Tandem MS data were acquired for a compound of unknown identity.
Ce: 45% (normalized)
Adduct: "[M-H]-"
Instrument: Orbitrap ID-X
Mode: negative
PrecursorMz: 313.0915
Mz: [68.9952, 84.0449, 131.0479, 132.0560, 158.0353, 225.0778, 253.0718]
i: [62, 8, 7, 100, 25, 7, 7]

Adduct [M-H]- -> M = 313.0915 + 1.0073 = 314.0988 Da
Formula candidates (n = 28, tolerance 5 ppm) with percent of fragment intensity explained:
C11H10N10O2 -0.1 ppm, 68%
C13H13F3N4O2 -0.9 ppm, 94%
C11H18N6OS2 +1.4 ppm, 65%
C16H12F2N4O +2.7 ppm, 68%
C10H14N6O6 +4.1 ppm, 61%
Discriminating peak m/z 68.9952: C13H13F3N4O2 explains as CF3-; C11H10N10O2 has no candidate.
Consensus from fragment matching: C13H13F3N4O2 (-0.9 ppm error, RDBE 8).
Proposed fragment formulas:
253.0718 C11H8F3N4-, loss of C2H4O2
225.0778 C12H9N4O-, loss of CH3F3O
158.0353 C8H4N3O-, loss of C5H8F3NO
132.0560 C7H6N3-, loss of C6H6F3NO2
84.0449 C4H6NO-, loss of C9H6F3N3O
68.9952 CF3-, loss of C12H12N4O2
Fragment-to-structure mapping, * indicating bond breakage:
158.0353 *C(=O)c1cnn2ccc(N)cc12
132.0560 *c1cnn2ccc(N)cc12
84.0449 *C1CN(*)CCO1
68.9952 *C(F)(F)F
All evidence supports C13H13F3N4O2 with the connectivity Nc1ccn2ncc(C(=O)N3CCOC(C(F)(F)F)C3)c2c1.
